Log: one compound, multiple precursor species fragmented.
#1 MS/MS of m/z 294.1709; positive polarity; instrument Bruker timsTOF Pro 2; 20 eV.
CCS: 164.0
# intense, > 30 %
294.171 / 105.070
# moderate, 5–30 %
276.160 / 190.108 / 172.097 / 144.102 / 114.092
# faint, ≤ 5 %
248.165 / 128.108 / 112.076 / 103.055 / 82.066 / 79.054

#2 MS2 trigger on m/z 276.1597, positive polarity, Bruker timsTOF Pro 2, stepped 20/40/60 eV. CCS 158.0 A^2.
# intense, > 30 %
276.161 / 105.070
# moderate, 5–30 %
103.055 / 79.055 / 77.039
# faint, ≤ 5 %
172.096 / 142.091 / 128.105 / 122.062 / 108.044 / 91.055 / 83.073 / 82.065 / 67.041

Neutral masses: 293.1636 from 294.1709 as [M+H]+, 293.1630 from 276.1597 as [M+H-H2O]+.
FORMULA	C16H23NO4
FRAGMENTS	from the [M+H-H2O]+ precursor, 105.070 C8H9+; 103.055 C8H7+; 79.055 C6H7+; 77.039 C6H5+
SMILES	COC1CC(CO)N(C(=O)COCCc2ccccc2)C1
NAME	1-[(2S,4S)-2-(hydroxymethyl)-4-methoxypyrrolidin-1-yl]-2-(2-phenylethoxy)ethan-1-one
